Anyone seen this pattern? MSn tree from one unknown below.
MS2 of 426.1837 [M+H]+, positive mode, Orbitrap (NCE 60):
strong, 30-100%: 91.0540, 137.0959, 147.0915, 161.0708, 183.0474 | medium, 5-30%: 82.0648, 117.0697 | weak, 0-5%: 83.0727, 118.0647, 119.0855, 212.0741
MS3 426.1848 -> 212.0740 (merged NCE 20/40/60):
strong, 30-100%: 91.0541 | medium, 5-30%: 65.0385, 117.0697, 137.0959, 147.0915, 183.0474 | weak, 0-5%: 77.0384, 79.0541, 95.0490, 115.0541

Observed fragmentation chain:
C23H28N3O3S+ -(C13H14N2O)-> C10H14NO2S+
Question: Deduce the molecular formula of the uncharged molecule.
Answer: C23H27N3O3S
Question: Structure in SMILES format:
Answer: O=S(=O)(c1ccc(CCC)cc1)N1CCC(n2cnc3c(C)cccc3c2=O)CC1
Question: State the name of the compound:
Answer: 8-METHYL-3-[1-(4-PROPYLBENZENESULFONYL)PIPERIDIN-4-YL]-3,4-DIHYDROQUINAZOLIN-4-ONE
